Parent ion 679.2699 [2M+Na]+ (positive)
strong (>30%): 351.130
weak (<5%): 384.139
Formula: C16H19F3N2O2
Instrument: Bruker timsTOF Pro 2
Collision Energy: 20 eV
Ccs: 254.2
